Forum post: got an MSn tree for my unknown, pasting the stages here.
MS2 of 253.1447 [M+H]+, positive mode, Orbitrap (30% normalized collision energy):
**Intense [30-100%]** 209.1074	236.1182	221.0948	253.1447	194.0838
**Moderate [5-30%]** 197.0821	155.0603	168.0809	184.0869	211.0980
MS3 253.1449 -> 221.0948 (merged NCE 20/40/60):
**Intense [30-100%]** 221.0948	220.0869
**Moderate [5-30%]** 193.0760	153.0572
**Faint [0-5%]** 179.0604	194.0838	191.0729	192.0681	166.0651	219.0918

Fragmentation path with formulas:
C15H17N4+ -(CH6N)-> C14H11N3+
Formula: C15H16N4
Smiles: CC1CCN(c2cccc(-n3cccn3)c2C#N)C1
